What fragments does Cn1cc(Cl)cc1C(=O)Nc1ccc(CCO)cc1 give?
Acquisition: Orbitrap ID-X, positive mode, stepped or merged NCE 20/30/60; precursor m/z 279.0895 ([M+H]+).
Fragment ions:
mass = 142.0053 116.0258 261.0788 114.0109 279.0898 106.0652 86.9998 81.0574 78.0340 146.0596 135.0440 96.0446 136.0753 95.0494 192.0653 88.1117
Abundance = 100 42 20 15 13 13 12 11 10 9 8 4 4 4 4 3
ion = [C6H5ClNO+] [C5H7ClN+] [C14H14ClN2O+] [C5H5ClN+] [C14H16ClN2O2+] [C7H8N+] - [C5H7N+] [C5H4N+] [C9H8NO+] - - [C8H10NO+] - - -
